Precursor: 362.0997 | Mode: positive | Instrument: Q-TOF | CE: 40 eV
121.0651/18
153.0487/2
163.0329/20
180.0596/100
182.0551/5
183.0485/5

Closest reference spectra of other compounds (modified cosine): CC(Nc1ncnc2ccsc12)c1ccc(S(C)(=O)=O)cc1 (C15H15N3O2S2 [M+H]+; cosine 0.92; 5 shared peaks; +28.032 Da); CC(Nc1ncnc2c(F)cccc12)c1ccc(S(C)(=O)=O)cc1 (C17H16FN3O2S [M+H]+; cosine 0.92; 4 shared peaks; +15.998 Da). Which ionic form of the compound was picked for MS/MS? [M+H]+. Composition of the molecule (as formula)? C17H19N3O2S2. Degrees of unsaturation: 10. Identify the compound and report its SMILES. Cc1sc2ncnc(NC(C)c3ccc(S(C)(=O)=O)cc3)c2c1C.
